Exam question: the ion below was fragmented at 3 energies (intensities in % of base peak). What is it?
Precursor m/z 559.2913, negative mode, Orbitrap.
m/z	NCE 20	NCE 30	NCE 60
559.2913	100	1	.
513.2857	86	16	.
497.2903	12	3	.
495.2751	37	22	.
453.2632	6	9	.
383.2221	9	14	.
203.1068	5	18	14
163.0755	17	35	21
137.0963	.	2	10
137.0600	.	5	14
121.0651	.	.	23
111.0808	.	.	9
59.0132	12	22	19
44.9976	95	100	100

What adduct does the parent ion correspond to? [M+HCOO]-. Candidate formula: C30H42O7. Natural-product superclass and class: Terpenoids; Triterpenoids. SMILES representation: O=C1CC2(C)C(C(C)(O)C(=O)C=CC(C)(C)O)C(O)CC2(C)C2CC=C3C(C=C(O)C(=O)C3(C)C)C12C. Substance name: Cucurbitacin I.
